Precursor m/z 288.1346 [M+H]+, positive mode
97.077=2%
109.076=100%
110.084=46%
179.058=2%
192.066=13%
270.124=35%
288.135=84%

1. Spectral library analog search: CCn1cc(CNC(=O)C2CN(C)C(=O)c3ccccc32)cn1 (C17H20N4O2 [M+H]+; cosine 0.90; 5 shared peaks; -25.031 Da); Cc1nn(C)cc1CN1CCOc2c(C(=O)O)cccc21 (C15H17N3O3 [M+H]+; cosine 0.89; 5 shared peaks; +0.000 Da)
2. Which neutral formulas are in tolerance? C15H17N3O3 (+1.2 ppm), C10H20F3N3OS (-2.1 ppm), C13H14FN7 (-7.5 ppm); 29 CHNOPSFCl formulas within 10 ppm
3. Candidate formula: C15H17N3O3
4. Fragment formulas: 270.124 C15H16N3O2+; 192.066 C10H10NO3+; 110.084 C6H10N2+; 109.076 C6H9N2+
5. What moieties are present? carboxylic acid; aniline nitrogen; benzene ring; pyrazole
6. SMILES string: c1(C(=O)O)cccc2c1OCCN2Cc1cc(C)nn1C
7. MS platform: Bruker timsTOF Pro 2
8. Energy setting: 20 eV
9. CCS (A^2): 170.0
